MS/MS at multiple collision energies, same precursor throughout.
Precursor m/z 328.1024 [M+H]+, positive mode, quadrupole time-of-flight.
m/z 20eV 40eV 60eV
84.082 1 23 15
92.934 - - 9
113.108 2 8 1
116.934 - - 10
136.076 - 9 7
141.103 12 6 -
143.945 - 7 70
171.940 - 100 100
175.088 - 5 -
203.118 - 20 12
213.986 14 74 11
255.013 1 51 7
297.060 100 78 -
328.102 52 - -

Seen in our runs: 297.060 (C13H18BrN2O+) tops the low-energy scan, 171.940 (C5H3BrNO+) tops the high-energy scan.
Formula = C14H22BrN3O
Smiles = CNCC1CCCN1C(=O)c1cc(Br)cn1C(C)C
